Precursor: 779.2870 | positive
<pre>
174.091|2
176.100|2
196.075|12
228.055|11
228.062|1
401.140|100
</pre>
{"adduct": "[2M+Na]+", "formula": "C21H19FN4O2", "precursor_ion": "C42H38F2N8NaO4+", "rdbe": "14", "smiles": "CC(NC(=O)c1ccn(-c2cccc(F)c2)n1)c1ccc2c(c1)CCC(=O)N2", "instrument": "Bruker timsTOF Pro 2", "collision_energy": "60 eV", "ccs": "276.9"}
